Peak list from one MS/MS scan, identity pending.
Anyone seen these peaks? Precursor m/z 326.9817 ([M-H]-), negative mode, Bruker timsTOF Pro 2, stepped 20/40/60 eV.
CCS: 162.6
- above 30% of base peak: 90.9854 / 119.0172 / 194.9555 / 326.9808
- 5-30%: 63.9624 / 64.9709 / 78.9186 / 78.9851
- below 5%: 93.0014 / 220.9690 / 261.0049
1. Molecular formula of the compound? C12H13BrN2O2S
2. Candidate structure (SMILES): C1CC(CNc2ccc(Br)cc2C#N)S(=O)(=O)C1
3. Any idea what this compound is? 5-bromo-2-{[(1,1-dioxo-1lambda6-thiolan-2-yl)methyl]amino}benzonitrile
